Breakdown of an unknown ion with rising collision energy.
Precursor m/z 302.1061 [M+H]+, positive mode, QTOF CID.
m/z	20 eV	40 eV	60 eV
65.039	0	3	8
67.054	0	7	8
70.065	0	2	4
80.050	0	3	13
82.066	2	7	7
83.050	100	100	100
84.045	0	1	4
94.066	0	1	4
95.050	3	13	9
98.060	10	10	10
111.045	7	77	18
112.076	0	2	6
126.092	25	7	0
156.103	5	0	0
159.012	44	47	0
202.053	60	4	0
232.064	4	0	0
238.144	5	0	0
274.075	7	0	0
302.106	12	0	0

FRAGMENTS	202.053 C8H12NO3S+, 159.012 C6H7O3S+, 126.092 C7H12NO+, 111.045 C6H7O2+, 98.060 C5H8NO+, 95.050 C6H7O+, 83.050 C5H7O+, 80.050 C5H6N+
FORMULA	C13H19NO5S
SMILES	O=S(=O)(c1cc(C)oc1C)N1CCOCC12CCOC2
